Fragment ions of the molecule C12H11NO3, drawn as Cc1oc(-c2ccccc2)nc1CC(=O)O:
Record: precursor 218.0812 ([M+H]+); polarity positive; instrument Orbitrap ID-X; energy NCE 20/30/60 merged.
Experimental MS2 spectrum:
    43.018 16 [C2H3O+]
    69.033 4
    104.049 62
    172.076 100 [C11H10NO+]
    218.081 23 [C12H12NO3+]
